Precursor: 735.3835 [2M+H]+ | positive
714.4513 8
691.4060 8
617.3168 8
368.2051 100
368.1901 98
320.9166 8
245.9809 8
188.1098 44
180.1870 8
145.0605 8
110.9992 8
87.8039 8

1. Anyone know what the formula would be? C21H25N3O3
2. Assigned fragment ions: 188.1098 C12H14NO+
3. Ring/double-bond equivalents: 11
4. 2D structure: COCCc1ccnc(NC(=O)C(c2ccccc2)N2CCCCC2=O)c1
5. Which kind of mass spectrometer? Bruker timsTOF Pro 2
6. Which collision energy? stepped 20/40/60 eV
